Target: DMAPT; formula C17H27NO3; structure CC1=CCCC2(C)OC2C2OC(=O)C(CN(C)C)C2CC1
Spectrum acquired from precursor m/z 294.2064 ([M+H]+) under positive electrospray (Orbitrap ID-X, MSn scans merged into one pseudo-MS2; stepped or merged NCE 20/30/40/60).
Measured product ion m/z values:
- Tall (> 30 %): 58.0648 [C3H8N+]
- Medium (5–30 %): 106.0648, 128.0617, 129.0695, 134.0597, 149.1322 [C11H17+], 159.1167 [C12H15+], 177.1275 [C12H17O+], 249.1485 [C15H21O3+], 294.2066 [C17H28NO3+]
- Short (≤ 5 %): 77.0383, 79.0539, 93.0695, 105.0696, 250.2164 [C16H28NO+]
